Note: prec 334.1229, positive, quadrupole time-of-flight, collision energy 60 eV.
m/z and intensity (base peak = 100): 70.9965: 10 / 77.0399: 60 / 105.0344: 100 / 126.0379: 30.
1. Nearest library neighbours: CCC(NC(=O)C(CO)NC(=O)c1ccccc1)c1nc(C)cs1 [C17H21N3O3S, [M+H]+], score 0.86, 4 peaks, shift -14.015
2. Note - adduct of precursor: [M+H]+
3. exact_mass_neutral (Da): 333.1147
4. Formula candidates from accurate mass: C14H24NO4PS (-2.2 ppm), C16H19N3O3S (+2.7 ppm), C16H22ClF2NS (+8.0 ppm); 68 CHNOPSFCl formulas within 10 ppm
5. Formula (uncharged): C16H19N3O3S
6. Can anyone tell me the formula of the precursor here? C16H20N3O3S+
7. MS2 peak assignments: 126.0379 C6H8NS+, 105.0344 C7H5O+, 77.0399 C6H5+
8. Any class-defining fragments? 105.0344 = benzoyl; 77.0399 = phenyl
9. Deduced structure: CCc1nc(CNC(=O)C(CO)NC(=O)c2ccccc2)cs1
